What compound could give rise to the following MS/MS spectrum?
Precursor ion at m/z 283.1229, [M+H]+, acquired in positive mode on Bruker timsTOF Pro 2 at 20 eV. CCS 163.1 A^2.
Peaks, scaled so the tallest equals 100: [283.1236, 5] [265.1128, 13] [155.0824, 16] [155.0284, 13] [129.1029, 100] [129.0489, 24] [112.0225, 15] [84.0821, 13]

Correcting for [M+H]+, the parent compound comes out at 283.1229 - 1.0073 = 282.1156 Da.
Note: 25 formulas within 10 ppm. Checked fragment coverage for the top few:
C9H19FN4O3S -2.0 ppm, 93%
C12H18N4O2S +2.0 ppm, 100%
C10H23N2O3PS -3.8 ppm, 87%
C10H20FN2O4P +4.1 ppm, 92%
C9H16F2N4O4 +5.9 ppm, 92%
Most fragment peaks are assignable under C12H18N4O2S, so it is kept (+2.0 ppm, RDBE 6).
Sub-formulas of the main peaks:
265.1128 C12H17N4OS+, loss of water (H2O)
155.0824 C7H11N2O2+, loss of C5H8N2S
155.0284 C6H7N2OS+, loss of C6H12N2O
129.1029 C6H13N2O+, loss of C6H6N2OS
129.0489 C5H9N2S+, loss of C7H10N2O2
112.0225 C5H6NS+, loss of C7H13N3O2
84.0821 C5H10N+, loss of C7H9N3O2S
Product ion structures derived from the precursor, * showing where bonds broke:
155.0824 *C(=O)NC1CCCCNC1=O
155.0284 *C(=O)NCc1csc(C)n1
129.1029 *NC1CCCCNC1=O
129.0489 *NCc1csc(C)n1
ID: Cc1nc(CNC(=O)NC2CCCCNC2=O)cs1  FORMULA: C12H18N4O2S
Stereo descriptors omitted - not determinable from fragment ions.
